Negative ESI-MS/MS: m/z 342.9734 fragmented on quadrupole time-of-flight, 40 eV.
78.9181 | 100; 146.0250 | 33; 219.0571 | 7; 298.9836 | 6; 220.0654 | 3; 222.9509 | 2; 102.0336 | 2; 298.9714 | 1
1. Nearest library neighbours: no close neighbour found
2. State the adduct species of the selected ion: [M-H]-
3. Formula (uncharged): C15H9BrN2O3
4. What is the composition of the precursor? C15H8BrN2O3-
5. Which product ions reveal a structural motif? 78.9181 = bromide
6. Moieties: carboxylic acid, benzene ring, aryl bromide
7. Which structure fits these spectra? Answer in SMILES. O=C(O)c1ccccc1-c1nnc(-c2ccc(Br)cc2)o1
